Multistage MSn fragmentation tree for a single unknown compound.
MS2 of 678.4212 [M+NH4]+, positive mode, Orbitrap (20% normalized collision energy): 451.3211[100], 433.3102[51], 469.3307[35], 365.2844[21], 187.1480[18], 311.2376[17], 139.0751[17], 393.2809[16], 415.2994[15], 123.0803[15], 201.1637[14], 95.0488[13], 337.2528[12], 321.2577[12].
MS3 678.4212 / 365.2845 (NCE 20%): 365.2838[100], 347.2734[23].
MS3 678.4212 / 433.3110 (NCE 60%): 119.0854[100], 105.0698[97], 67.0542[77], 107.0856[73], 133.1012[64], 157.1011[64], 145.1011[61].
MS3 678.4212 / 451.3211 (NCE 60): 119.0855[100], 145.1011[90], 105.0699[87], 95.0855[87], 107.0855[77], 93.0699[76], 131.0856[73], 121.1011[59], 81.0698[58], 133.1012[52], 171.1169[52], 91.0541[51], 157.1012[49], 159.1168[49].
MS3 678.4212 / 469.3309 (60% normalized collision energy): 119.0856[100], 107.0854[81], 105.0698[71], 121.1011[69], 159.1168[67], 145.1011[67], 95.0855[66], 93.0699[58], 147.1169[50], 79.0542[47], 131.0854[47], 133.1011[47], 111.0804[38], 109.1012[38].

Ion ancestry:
C37H60NO10+, minus C11H23NO9 gives C26H37O+
C37H60NO10+, minus C7H19NO8 gives C30H41O2+
C37H60NO10+, minus C7H17NO7 gives C30H43O3+
C37H60NO10+, minus C7H15NO6 gives C30H45O4+
Anyone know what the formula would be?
C37H56O10
Class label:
Steroids and steroid derivatives / Cycloartanols and derivatives
What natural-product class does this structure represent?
Terpenoids / Triterpenoids / Cycloartane triterpenoids
SMILES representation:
CC(=O)OC1CC23CC24CCC(OC2OCC(O)C(O)C2O)C(C)(C)C4CCC3C2(C)CC3OC4(CC(C)C3C12C)OCC1(C)OC14
